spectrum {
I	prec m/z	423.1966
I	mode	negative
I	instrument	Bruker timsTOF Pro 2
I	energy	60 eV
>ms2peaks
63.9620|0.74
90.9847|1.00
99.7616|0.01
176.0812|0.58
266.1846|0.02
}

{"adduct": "[M+HCOO]-", "formula": "C20H30N2O3S", "fragments": "90.9847 C2H3O2S-, 63.9620 O2S-", "smiles": "CC1(C)CCN(C(=O)NCC2CCCC2c2ccccc2)CCS1(=O)=O"}
